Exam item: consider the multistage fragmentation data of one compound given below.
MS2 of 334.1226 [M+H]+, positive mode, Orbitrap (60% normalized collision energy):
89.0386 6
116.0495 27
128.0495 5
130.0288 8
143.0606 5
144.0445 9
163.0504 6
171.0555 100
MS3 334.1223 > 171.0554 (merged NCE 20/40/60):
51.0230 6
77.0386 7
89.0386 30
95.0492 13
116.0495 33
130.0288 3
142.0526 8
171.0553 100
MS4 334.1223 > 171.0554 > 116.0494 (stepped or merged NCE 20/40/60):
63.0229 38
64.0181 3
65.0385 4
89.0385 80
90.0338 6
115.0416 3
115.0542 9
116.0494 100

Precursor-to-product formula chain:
C16H20N3O3S+ -(C6H13NO2S)-> C10H7N2O+ -(C2HNO)-> C8H6N+
Q: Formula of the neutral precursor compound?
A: C16H19N3O3S
Q: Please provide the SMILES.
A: O=C(NCC1CCCS(=O)(=O)C1)c1ccnn1-c1ccccc1
